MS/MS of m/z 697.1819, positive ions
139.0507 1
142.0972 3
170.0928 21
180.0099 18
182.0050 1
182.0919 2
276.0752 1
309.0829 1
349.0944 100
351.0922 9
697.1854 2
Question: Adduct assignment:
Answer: [2M+H]+
Question: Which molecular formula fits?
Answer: C13H15F3N4O2S
Question: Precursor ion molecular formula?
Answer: C26H31F6N8O4S2+
Question: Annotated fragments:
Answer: 170.0928 C7H12N3O2+
Question: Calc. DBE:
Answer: 7
Question: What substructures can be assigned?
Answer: lactam; tertiary amine; piperazine; thiazole; trifluoromethyl
Question: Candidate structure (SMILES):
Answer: Cc1nc(C(F)(F)F)c(CN2CCN3C(=O)C(=O)NCC3C2)s1
Question: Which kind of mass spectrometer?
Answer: Bruker timsTOF Pro 2
Question: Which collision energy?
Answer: 20/40/60 eV combined
Question: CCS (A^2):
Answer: 252.2
